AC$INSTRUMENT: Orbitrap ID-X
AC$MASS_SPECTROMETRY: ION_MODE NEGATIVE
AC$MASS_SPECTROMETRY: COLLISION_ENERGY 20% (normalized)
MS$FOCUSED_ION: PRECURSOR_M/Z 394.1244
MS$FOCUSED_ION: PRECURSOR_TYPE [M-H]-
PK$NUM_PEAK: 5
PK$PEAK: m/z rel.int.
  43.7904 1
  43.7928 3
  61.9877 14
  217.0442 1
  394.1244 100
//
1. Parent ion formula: C16H15F3N7O2-
2. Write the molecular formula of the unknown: C16H16F3N7O2
3. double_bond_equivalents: 11
4. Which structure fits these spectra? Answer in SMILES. Cc1nc(C(=O)NC(CO)Cc2ccccc2)nn1-c1n[nH]c(C(F)(F)F)n1
